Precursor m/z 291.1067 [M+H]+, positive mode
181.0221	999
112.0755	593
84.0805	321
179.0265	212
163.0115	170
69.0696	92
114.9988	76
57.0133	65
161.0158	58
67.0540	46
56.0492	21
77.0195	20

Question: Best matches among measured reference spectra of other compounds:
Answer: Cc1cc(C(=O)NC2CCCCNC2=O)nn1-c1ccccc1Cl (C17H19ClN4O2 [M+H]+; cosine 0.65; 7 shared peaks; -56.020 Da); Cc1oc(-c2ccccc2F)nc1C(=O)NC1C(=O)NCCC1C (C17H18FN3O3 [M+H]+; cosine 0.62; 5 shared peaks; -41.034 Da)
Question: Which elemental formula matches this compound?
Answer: C11H13F3N4O2
Question: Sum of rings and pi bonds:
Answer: 6
Question: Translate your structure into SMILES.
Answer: FC(F)(F)c1cc(C(=O)N2CCCC(C(N)=O)C2)n[nH]1
Question: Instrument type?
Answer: Orbitrap ID-X
Question: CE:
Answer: 60% (normalized)
